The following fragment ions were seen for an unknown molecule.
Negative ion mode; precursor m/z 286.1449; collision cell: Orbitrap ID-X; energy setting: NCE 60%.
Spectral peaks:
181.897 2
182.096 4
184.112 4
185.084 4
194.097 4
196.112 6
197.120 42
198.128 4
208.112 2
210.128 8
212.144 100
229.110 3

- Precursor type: [M-H]-
- Mass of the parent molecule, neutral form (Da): 287.1521
- So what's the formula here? C17H21NO3
- Is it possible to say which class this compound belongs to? Indolyl carboxylic acids and derivatives
- Does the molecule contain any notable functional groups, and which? carboxylic acid; benzene ring; indole
- Compound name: etodolac
- 2D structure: CCc1cccc2c3c([nH]c12)C(CC)(CC(=O)O)OCC3
